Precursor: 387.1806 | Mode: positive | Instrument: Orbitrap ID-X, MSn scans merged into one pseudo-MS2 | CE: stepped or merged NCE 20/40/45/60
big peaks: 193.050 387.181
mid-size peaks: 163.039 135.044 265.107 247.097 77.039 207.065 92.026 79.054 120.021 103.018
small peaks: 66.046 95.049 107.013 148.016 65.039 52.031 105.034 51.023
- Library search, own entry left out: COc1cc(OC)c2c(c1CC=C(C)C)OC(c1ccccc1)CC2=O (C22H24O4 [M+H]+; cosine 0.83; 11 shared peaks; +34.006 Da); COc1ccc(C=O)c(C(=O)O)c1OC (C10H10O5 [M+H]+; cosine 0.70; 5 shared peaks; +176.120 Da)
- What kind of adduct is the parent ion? [M+H]+
- Exact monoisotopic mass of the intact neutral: 386.1729
- Candidate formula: C22H26O6
- Which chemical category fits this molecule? Phenylpropanoids and polyketides > Flavonoids > Flavans
- Substructure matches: ketone, alcohol, methoxy, benzene ring
- Please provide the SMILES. COc1cc(OC)c2c(c1CC(O)C(C)(C)O)OC(c1ccccc1)CC2=O
- Molecule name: 8-(2,3-dihydroxy-3-methylbutyl)-5,7-dimethoxy-2-phenyl-2,3-dihydrochromen-4-one
